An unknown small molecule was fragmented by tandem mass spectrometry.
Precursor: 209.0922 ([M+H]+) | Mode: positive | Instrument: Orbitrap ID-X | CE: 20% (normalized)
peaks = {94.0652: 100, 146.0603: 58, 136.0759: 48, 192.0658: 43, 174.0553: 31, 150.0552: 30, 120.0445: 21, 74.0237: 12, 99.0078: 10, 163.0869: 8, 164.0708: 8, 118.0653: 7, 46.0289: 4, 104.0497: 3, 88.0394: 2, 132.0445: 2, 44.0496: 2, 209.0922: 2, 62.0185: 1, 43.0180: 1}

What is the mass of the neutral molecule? 208.0848
Which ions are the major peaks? 146.0603 C9H8NO+, 136.0759 C8H10NO+, 94.0652 C6H8N+
What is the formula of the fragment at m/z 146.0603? C9H8NO+
Neutral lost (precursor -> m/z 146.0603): CH5NO2
Give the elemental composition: C10H12N2O3
Degree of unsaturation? 6
Class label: Organooxygen compounds / Carbonyl compounds
Compound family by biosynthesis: Amino acids and Peptides; Small peptides; Aminoacids
Detected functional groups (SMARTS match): carboxylic acid; ketone; primary amine; aniline nitrogen; benzene ring
Translate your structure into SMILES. Nc1ccccc1C(=O)CC(N)C(=O)O
